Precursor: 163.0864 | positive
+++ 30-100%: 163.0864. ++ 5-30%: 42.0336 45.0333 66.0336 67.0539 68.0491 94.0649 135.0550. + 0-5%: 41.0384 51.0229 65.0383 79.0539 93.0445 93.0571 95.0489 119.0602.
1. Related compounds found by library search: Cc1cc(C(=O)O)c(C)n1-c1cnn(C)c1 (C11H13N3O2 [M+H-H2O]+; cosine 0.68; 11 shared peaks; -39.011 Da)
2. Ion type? [M+H-H2O]+
3. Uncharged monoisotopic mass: 180.0899
4. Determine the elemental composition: C9H12N2O2
5. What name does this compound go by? 1-METHYL-4,5,6,7-TETRAHYDRO-1H-INDAZOLE-3-CARBOXYLIC ACID
6. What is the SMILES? Cn1nc(C(=O)O)c2c1CCCC2
7. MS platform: Orbitrap ID-X, MSn scans merged into one pseudo-MS2
8. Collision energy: merged NCE 20/40/45/60
